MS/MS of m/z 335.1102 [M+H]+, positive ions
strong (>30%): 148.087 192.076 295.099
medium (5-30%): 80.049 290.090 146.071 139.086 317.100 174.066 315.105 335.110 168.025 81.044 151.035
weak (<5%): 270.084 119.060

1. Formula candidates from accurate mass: C12H20FN4O2PS (+0.2 ppm), C19H12F2N4 (-0.2 ppm), C10H15FN6O6 (-2.4 ppm), C16H13F3N4O (-3.7 ppm); 42 CHNOPSFCl formulas within 5 ppm
2. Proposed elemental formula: C16H13F3N4O
3. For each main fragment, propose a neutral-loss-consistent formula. 317.100 C16H12F3N4+; 295.099 C16H12FN4O+; 174.066 C9H8N3O+; 148.087 C8H10N3+; 146.071 C8H8N3+
4. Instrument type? Orbitrap ID-X
5. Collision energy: NCE 45%
